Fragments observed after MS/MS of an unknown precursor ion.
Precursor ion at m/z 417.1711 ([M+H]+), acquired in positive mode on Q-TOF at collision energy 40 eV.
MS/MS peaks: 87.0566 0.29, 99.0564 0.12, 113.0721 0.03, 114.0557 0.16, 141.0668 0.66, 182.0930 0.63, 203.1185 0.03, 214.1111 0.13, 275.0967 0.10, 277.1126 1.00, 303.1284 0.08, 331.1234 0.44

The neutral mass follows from [M+H]+ as 417.1711 - 1.0073 = 416.1638 Da.
156 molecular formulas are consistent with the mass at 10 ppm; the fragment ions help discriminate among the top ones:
C20H30Cl2N2O3 +1.1 ppm, 100%
C14H19F3N10O2 -1.5 ppm, 100%
C13H23F3N6O6 +1.7 ppm, 100%
C19H24N6O3S +1.8 ppm, 100%
C16H22F6N4O2 -2.1 ppm, 100%
Fragment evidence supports C19H24N6O3S and C20H30Cl2N2O3 equally; accepted formula C19H24N6O3S at +1.8 ppm with RDBE 11.
Main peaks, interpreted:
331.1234 C16H19N4O2S+, loss of C3H6N2O
303.1284 C15H19N4OS+, loss of C4H6N2O2
277.1126 C13H17N4OS+, loss of C6H8N2O2
275.0967 C13H15N4OS+, loss of C6H10N2O2
141.0668 C6H9N2O2+, loss of C13H16N4OS
114.0557 C5H8NO2+, loss of C14H17N5OS
113.0721 C5H9N2O+, loss of C14H16N4O2S
99.0564 C4H7N2O+, loss of C15H18N4O2S
87.0566 C3H7N2O+, loss of C16H18N4O2S
The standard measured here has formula C19H24N6O3S and structure Cc1ccc(-n2c(SC(C)C(=O)N3CCNC3=O)nnc2N2CCOCC2)cc1.
